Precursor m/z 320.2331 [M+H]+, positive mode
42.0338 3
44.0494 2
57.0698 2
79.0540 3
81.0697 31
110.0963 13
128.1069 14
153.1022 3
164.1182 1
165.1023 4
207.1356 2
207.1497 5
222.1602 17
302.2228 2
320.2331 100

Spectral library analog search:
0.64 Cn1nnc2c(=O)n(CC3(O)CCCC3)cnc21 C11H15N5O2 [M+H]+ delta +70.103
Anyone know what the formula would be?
C18H29N3O2
Annotate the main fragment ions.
222.1602 C12H20N3O+, 128.1069 C7H14NO+, 81.0697 C6H9+
Diagnostic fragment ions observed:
57.0698 = butyl cation
What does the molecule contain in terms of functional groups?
alcohol, tertiary amine
What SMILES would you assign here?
C1C(Cn2nc(C(C)(C)C)ccc2=O)CN1C1CCCCC1O
MS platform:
Orbitrap ID-X
Energy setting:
stepped or merged NCE 20/60
